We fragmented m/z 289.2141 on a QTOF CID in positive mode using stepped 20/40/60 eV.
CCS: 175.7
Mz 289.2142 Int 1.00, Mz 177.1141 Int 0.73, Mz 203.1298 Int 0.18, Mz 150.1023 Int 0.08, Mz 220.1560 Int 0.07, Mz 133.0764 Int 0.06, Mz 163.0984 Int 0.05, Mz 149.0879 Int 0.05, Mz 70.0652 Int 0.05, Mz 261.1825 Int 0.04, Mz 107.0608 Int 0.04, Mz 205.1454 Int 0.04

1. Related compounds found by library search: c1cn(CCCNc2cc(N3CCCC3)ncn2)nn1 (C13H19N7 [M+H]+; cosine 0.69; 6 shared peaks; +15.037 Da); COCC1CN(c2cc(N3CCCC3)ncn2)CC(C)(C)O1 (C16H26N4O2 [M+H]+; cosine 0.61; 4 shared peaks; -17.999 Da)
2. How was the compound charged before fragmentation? [M+H]+
3. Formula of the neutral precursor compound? C15H24N6
4. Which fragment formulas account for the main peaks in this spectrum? 220.1560 C11H18N5+; 203.1298 C11H15N4+; 177.1141 C9H13N4+; 150.1023 C8H12N3+; 133.0764 C8H9N2+
5. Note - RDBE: 7
6. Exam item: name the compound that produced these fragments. N-cyclopropyl-6-[4-(pyrrolidin-3-yl)piperazin-1-yl]pyrimidin-4-amine
7. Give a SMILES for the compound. c1nc(NC2CC2)cc(N2CCN(C3CCNC3)CC2)n1
